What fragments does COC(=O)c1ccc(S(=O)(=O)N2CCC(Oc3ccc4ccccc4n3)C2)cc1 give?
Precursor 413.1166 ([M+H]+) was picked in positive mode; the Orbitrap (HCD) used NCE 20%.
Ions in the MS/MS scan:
{146.0598, 69}|{163.0500, 4}|{199.0058, 12}|{268.0636, 100}|{413.1158, 41}
